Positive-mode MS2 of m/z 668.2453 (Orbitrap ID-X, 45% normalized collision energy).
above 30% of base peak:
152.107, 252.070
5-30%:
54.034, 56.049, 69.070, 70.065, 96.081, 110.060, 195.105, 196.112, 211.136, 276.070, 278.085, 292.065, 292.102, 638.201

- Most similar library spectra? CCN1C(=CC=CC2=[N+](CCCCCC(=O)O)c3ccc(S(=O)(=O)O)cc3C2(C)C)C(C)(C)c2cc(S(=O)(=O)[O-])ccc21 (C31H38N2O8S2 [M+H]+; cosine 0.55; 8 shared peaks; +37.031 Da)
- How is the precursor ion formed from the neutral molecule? [M]+
- What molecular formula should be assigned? C34H42N3O7S2+
- Functional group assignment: amide; aniline nitrogen; sulfonic acid; benzene ring; alkyne
- What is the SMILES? C#CCNC(=O)CCCCC[N+]1=C(C=CC=C2N(CC)c3ccc(S(=O)(=O)O)cc3C2(C)C)C(C)(C)c2cc(S(=O)(=O)O)ccc21
- Exam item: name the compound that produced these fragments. Cy3-YNE
